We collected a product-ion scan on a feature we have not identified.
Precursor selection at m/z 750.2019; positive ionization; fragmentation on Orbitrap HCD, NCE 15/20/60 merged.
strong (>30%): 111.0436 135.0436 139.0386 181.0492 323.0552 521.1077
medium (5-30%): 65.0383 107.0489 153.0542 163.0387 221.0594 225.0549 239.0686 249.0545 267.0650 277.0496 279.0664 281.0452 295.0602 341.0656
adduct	[M+NH4]+
formula	C37H32O16
smiles	COC(=O)C(Cc1ccc(O)c(O)c1)OC(=O)C1c2c(C=CC(=O)OC(Cc3ccc(O)c(O)c3)C(=O)O)ccc(O)c2OC1c1ccc(O)c(O)c1
name	9''-Methyl salvianolate B
